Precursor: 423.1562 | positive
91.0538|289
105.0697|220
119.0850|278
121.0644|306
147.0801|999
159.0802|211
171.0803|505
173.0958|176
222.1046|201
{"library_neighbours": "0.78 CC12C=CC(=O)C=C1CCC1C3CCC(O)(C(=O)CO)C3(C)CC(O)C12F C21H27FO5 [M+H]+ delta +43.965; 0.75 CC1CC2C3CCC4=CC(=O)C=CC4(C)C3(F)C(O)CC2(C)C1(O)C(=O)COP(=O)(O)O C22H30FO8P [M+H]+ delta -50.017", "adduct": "[M+H-H2O]+", "formula": "C21H29O8P", "class": "Lipids and lipid-like molecules > Steroids and steroid derivatives > Pregnane steroids", "smiles": "CC12C=CC(=O)C=C1CCC1C2C(O)CC2(C)C1CCC2(O)C(=O)COP(=O)(O)O", "name": "Prednisolone phosphate", "instrument": "Orbitrap ID-X", "collision_energy": "NCE 60"}
